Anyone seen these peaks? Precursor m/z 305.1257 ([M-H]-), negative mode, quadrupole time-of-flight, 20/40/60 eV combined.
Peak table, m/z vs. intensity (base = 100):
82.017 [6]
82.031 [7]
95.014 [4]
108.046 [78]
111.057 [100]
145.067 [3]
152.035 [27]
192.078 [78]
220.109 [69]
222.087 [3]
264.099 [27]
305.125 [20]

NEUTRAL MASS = 306.1328
FRAGMENTS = 192.078 C9H10N3O2-, 152.035 C7H6NO3-, 111.057 C5H7N2O-, 108.046 C6H6NO-, 82.031 C4H4NO-
FORMULA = C14H18N4O4
SMILES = CCn1cc(OC2COCC2NC(=O)c2conc2C)cn1
